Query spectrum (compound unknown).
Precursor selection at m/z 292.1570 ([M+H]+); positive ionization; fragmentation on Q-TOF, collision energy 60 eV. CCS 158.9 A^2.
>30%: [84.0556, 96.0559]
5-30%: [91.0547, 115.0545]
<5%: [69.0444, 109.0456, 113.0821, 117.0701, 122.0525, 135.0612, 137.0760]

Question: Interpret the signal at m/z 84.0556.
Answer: C3H6N3+
Question: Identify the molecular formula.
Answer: C14H18FN5O
Question: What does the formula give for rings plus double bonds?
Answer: 8
Question: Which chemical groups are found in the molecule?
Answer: urea, benzene ring, aryl fluoride
Question: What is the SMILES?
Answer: Cc1cc(F)ccc1CCNC(=O)NCc1ncnn1C
